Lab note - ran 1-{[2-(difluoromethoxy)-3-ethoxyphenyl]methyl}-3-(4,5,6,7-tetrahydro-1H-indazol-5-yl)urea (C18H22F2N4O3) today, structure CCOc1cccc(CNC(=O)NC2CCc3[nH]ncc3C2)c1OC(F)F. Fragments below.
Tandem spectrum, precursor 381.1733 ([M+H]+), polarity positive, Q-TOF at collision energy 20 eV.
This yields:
121.0767:70 138.1030:31[C7H12N3+] 151.0761:250 164.0826:119 178.0867:999[C10H12NO2+] 198.0934:53 361.1686:34[C18H22FN4O3+] 381.1742:62[C18H23F2N4O3+]
